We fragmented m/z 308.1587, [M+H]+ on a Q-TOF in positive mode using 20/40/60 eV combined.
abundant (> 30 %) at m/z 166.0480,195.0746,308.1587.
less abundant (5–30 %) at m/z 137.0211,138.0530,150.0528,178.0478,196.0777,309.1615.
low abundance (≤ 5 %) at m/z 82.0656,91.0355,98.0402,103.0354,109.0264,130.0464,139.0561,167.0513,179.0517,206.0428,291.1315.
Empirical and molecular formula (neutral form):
C13H20F3N3O2
Major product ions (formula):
206.0428 C8H7F3NO2+, 195.0746 C7H10F3N2O+, 178.0478 C7H7F3NO+, 166.0480 C6H7F3NO+, 150.0528 C6H7F3N+, 138.0530 C5H7F3N+, 137.0211 C5H4F3O+, 109.0264 C4H4F3+
Structure, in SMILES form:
NC(=O)C1CN(CC(=O)NCC2CCC2)CC1C(F)(F)F
Q: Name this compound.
(3S,4S)-1-{[(cyclobutylmethyl)carbamoyl]methyl}-4-(trifluoromethyl)pyrrolidine-3-carboxamide
